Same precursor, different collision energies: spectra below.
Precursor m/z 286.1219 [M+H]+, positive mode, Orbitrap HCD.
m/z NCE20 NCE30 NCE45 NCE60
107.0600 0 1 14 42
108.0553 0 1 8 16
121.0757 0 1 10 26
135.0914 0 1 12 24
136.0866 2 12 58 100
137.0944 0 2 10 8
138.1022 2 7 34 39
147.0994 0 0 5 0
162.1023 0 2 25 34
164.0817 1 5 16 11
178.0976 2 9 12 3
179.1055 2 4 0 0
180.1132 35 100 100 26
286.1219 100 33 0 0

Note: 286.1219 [C12H20N3O3S+] is the top peak at low CE, replaced by 136.0866 [C7H10N3+] once the energy is high.
{"fragments": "180.1132 C9H14N3O+; 178.0976 C9H12N3O+; 164.0817 C8H10N3O+; 162.1023 C9H12N3+; 138.1022 C7H12N3+; 137.0944 C7H11N3+; 136.0866 C7H10N3+; 121.0757 C7H9N2+", "formula": "C12H19N3O3S", "smiles": "CC(C)S(=O)(=O)CC(=O)Nc1c2c(nn1C)CCC2"}
